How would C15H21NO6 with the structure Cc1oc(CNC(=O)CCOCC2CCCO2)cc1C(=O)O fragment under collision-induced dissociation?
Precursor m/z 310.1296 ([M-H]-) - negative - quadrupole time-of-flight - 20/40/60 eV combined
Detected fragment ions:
| m/z | rel. int. |
|---|---|
| 81.0221 | 5 |
| 108.0461 | 5 |
| 110.0611 | 100 |
| 120.0816 | 6 |
| 122.0609 | 29 |
| 164.0720 | 18 |
| 172.0990 | 3 |
| 183.0113 | 2 |
| 266.1396 | 16 |
| 310.1279 | 68 |
CCS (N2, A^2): 183.7
